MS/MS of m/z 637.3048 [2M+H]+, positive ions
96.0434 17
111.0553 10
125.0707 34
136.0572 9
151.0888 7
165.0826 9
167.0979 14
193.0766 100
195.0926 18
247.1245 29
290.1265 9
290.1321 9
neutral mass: 318.1492
formula: C16H19FN4O2
fragments: 247.1245 C14H16FN2O+, 193.0766 C10H10FN2O+, 125.0707 C6H9N2O+
smiles: O=C(NC1C2CNCC21)N1CCN(c2cccc(F)c2)C(=O)C1
instrument: Bruker timsTOF Pro 2
collision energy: 60 eV
ccs: 246.8
